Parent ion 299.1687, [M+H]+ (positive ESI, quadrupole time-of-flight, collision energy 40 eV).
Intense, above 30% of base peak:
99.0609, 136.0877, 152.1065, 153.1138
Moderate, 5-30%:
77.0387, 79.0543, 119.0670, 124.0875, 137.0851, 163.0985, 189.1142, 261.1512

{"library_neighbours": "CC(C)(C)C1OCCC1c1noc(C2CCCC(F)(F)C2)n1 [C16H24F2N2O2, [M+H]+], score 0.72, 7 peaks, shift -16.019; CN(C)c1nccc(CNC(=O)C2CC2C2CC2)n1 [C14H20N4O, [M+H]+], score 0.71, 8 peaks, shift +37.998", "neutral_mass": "298.1605", "formula": "C14H20F2N4O", "precursor_ion": "C14H21F2N4O+", "fragments": "261.1512 C14H18FN4+, 153.1138 C7H13N4+, 124.0875 C6H10N3+, 99.0609 C6H8F+, 79.0543 C6H7+", "rdbe": "6", "smiles": "CN(C)c1nccc(CNC(=O)C2CCCC(F)(F)C2)n1"}
